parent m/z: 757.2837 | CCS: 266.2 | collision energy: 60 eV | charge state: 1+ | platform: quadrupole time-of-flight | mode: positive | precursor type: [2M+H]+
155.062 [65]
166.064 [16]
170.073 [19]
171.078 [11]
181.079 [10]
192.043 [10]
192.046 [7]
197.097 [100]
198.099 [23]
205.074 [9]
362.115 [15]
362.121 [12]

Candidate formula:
C22H19FN2O3
Assigned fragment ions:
197.097 C14H13O+
Structure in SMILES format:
CC(Oc1ccc(-c2ccccc2)cc1)C(=O)Nc1ccc(F)c(C(N)=O)c1
Proper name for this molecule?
5-(2-{[1,1'-biphenyl]-4-yloxy}propanamido)-2-fluorobenzamide
